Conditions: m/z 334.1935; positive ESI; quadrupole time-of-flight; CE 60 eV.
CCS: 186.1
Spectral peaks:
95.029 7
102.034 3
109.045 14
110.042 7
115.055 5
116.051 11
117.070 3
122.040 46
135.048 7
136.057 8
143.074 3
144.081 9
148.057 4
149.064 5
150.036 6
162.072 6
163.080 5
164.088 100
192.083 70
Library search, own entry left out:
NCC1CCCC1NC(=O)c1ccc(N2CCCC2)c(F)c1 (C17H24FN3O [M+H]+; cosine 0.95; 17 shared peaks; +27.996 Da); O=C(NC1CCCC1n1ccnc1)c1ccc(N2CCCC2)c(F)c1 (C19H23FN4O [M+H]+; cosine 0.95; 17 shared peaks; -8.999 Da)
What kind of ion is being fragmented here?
[M+H]+
Elemental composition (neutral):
C18H24FN3O2
Any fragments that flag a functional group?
109.045 = fluorobenzyl
Which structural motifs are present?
amide; lactam; aniline nitrogen; benzene ring; pyrrolidine; aryl fluoride
Report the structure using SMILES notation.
CC1(C)NC(=O)CCC1NC(=O)c1ccc(N2CCCC2)c(F)c1
